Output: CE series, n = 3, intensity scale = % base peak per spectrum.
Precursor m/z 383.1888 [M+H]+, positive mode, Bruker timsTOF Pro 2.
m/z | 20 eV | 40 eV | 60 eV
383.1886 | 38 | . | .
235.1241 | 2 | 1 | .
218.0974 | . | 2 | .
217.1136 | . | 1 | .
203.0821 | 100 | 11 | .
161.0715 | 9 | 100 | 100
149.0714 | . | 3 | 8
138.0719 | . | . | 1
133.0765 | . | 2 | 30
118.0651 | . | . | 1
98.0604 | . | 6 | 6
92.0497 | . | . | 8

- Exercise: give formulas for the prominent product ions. 203.0821 C11H11N2O2+, 133.0765 C8H9N2+
- What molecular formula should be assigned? C21H23FN4O2
- Can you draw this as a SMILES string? Cn1c(=O)n(CCC(=O)N2CCNCC2c2cccc(F)c2)c2ccccc21
